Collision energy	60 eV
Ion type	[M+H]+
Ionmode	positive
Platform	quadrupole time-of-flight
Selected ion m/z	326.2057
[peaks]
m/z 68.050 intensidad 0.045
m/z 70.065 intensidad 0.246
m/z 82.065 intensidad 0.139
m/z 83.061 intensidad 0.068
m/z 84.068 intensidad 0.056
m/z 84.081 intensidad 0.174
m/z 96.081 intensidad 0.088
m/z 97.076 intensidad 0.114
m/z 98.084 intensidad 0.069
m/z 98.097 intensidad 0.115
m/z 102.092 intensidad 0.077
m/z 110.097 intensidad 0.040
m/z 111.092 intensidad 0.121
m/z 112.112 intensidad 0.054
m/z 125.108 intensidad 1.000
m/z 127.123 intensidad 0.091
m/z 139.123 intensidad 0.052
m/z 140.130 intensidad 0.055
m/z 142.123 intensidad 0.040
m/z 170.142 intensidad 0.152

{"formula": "C14H26F3N3O2", "smiles": "CCC1CN(C(C)C(=O)NCC(F)(F)F)CCN1CCOC"}
